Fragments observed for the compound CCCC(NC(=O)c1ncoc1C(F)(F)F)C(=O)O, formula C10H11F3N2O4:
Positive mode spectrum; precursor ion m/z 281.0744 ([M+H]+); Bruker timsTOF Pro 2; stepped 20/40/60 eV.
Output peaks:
strong (>30%): 114.001 163.996 [C5HF3NO2+] 235.068 [C9H10F3N2O2+]
medium (5-30%): 113.996 135.999 [C4HF3NO+] 181.024 [C7H5N2O4+] 193.020 216.065
